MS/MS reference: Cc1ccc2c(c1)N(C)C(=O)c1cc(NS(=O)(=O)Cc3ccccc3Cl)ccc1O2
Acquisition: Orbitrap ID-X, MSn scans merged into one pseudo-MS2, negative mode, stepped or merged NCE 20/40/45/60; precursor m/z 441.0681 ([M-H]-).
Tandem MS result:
211.0874/100% C13H11N2O-, 196.0641/45%, 252.0899/32% C15H12N2O2-, 441.0685/16% C22H18ClN2O4S-, 225.0792/14%, 226.0744/9%, 169.0532/6%, 210.0558/6%, 211.0512/5%, 251.0824/3% C15H11N2O2-, 182.0610/3%, 160.0766/2%, 210.0796/2%
